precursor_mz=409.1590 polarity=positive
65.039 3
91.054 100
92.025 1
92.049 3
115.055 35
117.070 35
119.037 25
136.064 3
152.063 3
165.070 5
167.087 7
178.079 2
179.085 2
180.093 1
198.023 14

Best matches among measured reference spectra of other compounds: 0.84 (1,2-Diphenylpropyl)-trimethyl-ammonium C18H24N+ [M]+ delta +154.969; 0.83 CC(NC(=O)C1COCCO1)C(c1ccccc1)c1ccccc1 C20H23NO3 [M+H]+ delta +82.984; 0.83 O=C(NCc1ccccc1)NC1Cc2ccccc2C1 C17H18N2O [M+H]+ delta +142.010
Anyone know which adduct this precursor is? [M+H]+
Give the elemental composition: C23H24N2O3S
Give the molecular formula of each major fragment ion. 117.070 C9H9+, 115.055 C9H7+, 91.054 C7H7+
Structure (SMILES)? CC(NC(=O)c1ccc(NS(C)(=O)=O)cc1)C(c1ccccc1)c1ccccc1
Compound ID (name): N-(1,1-diphenylpropan-2-yl)-4-methanesulfonamidobenzamide
Instrument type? Bruker timsTOF Pro 2
Collision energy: 60 eV
CCS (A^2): 205.7
